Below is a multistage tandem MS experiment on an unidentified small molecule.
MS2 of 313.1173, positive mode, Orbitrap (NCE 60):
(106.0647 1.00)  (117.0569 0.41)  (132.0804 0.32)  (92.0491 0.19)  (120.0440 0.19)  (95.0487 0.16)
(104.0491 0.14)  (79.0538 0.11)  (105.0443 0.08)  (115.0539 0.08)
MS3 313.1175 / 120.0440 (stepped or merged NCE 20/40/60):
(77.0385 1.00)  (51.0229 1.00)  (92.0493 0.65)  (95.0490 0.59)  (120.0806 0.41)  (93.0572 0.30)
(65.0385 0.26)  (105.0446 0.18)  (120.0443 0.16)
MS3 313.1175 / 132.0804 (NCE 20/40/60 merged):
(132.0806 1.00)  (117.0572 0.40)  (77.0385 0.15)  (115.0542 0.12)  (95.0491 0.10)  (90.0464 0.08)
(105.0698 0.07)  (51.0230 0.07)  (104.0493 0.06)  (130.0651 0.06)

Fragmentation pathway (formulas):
C17H17N2O4+, minus C10H11NO3 gives C7H6NO+
C17H17N2O4+, minus C8H7NO4 gives C9H10N+
ADDUCT	[M+H]+
FORMULA	C17H16N2O4
SMILES	O=C(Nc1ccccc1)OCC1CN(c2ccccc2)C(=O)O1
NAME	(2-oxo-3-phenyl-1,3-oxazolidin-5-yl)methyl phenylcarbamate
